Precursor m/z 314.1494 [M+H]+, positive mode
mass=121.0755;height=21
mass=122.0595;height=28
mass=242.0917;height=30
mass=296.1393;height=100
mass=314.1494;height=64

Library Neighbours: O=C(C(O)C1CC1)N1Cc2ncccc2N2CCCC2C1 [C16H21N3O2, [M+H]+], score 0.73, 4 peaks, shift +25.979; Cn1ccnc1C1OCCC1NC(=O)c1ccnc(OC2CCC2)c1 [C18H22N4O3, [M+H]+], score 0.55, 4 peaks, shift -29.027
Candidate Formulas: C15H21F2N3S (-1.0 ppm), C12H20ClN7O (+1.1 ppm), C17H19N3O3 (-1.7 ppm), C8H21FN7O3P (-2.0 ppm), C17H22ClF2N (+4.0 ppm); 18 CHNOPSFCl formulas within 5 ppm
Formula: C17H19N3O3
Smiles: c1cnc(OCC2CC2)cc1C(=O)NCC(O)c1ccccn1
Instrument: Orbitrap ID-X
Collision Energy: NCE 20%
